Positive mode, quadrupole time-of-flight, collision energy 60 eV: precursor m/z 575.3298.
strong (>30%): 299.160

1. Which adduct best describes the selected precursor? [2M+Na]+
2. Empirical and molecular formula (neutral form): C13H20N6O
3. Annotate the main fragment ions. 299.160 C13H20N6NaO+
